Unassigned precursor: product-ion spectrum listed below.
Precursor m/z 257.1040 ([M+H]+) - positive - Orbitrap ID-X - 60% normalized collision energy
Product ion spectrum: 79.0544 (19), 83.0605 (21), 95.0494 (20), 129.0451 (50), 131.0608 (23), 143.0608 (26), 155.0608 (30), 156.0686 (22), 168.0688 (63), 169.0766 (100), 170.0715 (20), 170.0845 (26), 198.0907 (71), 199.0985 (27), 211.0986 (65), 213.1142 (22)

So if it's [M+H]+, the molecule itself is 257.1040 - 1.0073 = 256.0967 Da.
With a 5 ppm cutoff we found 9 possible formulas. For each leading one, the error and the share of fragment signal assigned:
C10H13FN4O3 -1.7 ppm, 14%
C13H12N4O2 +2.7 ppm, 100%
C9H17FO7 +3.5 ppm, 31%
m/z 129.0451 unexplained by C9H17FO7; explained by C13H12N4O2 as C8H5N2+.
Fragment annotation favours C13H12N4O2, with a +2.7 ppm error and RDBE of 10.
Explaining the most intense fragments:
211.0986 C12H11N4+, loss of formic acid (or H2O + CO) (CH2O2)
199.0985 C11H11N4+, loss of C2H2O2
143.0608 C9H7N2+, loss of C4H6N2O2
131.0608 C8H7N2+, loss of C5H6N2O2
129.0451 C8H5N2+, loss of C5H8N2O2
Observed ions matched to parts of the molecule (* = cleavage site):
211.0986 *Cn1c(-c2ccn(C)n2)nc2ccccc21
199.0985 *n1c(-c2ccn(C)n2)nc2ccccc21
131.0608 *Cn1c(*)nc2ccccc21
129.0451 *Cn1c(*)nc2ccccc21
Formula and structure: C13H12N4O2; Cn1ccc(-c2nc3ccccc3n2CC(=O)O)n1
